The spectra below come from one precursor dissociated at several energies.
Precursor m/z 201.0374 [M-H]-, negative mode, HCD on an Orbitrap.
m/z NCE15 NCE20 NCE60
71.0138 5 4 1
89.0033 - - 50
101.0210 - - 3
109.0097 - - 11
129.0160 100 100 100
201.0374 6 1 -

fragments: 129.0160 C6H3F2O-, 109.0097 C6H2FO-, 89.0033 C6HO-
formula: C9H8F2O3
name: 2-(3,4-difluorophenoxy)propanoic acid
smiles: CC(Oc1ccc(F)c(F)c1)C(=O)O
